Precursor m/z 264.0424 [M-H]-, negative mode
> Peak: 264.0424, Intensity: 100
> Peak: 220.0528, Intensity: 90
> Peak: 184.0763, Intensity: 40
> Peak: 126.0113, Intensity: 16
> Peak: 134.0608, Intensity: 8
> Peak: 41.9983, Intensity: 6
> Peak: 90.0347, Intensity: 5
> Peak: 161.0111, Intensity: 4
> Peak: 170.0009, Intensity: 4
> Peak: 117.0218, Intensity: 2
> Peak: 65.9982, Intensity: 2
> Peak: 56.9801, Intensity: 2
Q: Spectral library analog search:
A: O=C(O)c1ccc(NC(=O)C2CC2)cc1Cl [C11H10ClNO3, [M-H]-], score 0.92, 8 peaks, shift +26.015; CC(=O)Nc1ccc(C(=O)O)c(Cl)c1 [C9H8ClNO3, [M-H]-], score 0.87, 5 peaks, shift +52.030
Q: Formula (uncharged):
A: C13H12ClNO3
Q: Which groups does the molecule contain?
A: carboxylic acid, amide, benzene ring, aryl chloride
Q: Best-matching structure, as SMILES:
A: O=C(O)c1ccc(NC(=O)C2CC=CC2)cc1Cl
Q: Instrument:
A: Orbitrap ID-X, MSn scans merged into one pseudo-MS2
Q: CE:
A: merged NCE 20/30/40/45/60
